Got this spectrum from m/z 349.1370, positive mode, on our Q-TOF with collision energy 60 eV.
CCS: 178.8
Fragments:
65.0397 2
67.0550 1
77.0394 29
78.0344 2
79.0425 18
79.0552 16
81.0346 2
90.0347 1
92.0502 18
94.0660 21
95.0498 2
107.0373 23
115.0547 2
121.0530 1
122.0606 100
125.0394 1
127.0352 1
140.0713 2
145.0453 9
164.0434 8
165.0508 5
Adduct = [M+H]+
Neutral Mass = 348.1285
Precursor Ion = C18H19F2N2O3+
Fragments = 165.0508 C10H7F2+; 164.0434 C10H6F2+; 145.0453 C10H6F+
Formula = C18H18F2N2O3
Rdbe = 10
Groups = amide, alcohol, methoxy, benzene ring, pyridine, pyrrolidine, aryl fluoride
Smiles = COc1cccc(CC(=O)N2CC(O)CC2c2ccc(F)c(F)c2)n1
Name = 1-[2-(3,4-difluorophenyl)-4-hydroxypyrrolidin-1-yl]-2-(6-methoxypyridin-2-yl)ethan-1-one
